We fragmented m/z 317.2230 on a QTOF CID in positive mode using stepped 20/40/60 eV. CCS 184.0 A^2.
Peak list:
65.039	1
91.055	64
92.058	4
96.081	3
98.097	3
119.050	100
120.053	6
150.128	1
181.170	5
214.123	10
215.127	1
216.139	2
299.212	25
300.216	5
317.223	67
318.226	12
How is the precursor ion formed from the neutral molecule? [M+H]+. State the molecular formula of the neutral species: C19H28N2O2. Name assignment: 1-(2-methylbenzoyl)-4-[(piperidin-1-yl)methyl]piperidin-4-ol. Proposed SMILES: Cc1ccccc1C(=O)N1CCC(O)(CN2CCCCC2)CC1.
